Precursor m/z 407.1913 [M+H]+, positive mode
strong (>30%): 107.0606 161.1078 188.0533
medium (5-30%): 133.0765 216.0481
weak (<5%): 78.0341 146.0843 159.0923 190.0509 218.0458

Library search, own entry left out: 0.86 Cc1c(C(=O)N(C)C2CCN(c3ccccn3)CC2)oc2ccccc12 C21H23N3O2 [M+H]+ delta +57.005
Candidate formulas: C23H26N4OS (+3.2 ppm), C19H31FO6S (+3.7 ppm), C16H27FN4O7 (-5.8 ppm), C10H31ClN10OS2 (+6.9 ppm); 126 CHNOPSFCl formulas within 10 ppm
What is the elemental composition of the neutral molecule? C23H26N4OS
Main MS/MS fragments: 188.0533 C11H10NS+, 161.1078 C10H13N2+, 107.0606 C6H7N2+
Proposed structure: Cc1ccc(-c2ncc(C(=O)N(C)C3CCN(c4ccccn4)CC3)s2)c(C)c1
Which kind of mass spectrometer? Bruker timsTOF Pro 2
Which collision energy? 40 eV
Collision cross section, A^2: 208.5
